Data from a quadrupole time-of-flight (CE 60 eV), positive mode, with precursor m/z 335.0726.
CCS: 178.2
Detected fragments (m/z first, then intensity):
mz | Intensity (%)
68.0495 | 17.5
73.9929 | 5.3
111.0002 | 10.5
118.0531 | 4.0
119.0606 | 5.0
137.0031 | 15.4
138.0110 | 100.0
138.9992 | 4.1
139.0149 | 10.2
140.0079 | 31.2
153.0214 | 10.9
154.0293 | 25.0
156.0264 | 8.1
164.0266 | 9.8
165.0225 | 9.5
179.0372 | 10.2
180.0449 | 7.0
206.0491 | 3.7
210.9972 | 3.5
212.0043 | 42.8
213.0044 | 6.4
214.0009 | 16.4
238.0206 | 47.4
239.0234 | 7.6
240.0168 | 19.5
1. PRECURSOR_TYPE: [M+H]+
2. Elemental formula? C15H15ClN4OS
3. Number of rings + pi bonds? 10
4. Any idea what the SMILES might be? CCn1c(SCc2conc2C)nnc1-c1cccc(Cl)c1
